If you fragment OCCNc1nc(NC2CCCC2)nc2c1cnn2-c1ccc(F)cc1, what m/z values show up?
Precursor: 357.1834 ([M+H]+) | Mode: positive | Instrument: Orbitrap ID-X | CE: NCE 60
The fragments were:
Large, 30-100%: 203.073; 228.068 [C11H7FN5+]; 229.089; 247.099; 271.111 [C13H12FN6+]; 289.121 [C13H14FN6O+]. Medium, 5-30%: 44.050 [C2H6N+]; 69.070 [C5H9+]; 137.051; 176.062; 186.046; 202.078; 204.057; 212.062; 229.052; 245.095 [C11H10FN6+]; 254.084 [C13H9FN5+]; 272.095 [C13H11FN5O+].
